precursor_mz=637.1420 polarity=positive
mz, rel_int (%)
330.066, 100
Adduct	[2M+Na]+
Neutral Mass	307.0768
Formula	C14H11F2N3O3
Instrument	Bruker timsTOF Pro 2
Collision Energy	20 eV
Ccs	242.3
